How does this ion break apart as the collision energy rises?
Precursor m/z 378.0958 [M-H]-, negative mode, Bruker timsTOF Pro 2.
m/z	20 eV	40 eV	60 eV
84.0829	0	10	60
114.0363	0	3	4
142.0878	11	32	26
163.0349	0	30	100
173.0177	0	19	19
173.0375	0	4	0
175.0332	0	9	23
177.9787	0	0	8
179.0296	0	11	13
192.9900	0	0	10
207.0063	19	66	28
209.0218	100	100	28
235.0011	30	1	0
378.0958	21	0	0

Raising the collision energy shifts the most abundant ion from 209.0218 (C9H9N2S2-) to 163.0349 (C8H7N2S-).
1. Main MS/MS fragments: 235.0011 C10H7N2OS2-, 209.0218 C9H9N2S2-, 207.0063 C9H7N2S2-, 163.0349 C8H7N2S-, 142.0878 C7H12NO2-, 84.0829 C5H10N-
2. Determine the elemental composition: C17H21N3O3S2
3. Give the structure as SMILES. Cc1sc2ncnc(SCC(=O)OCC(=O)NC3CCCC3)c2c1C
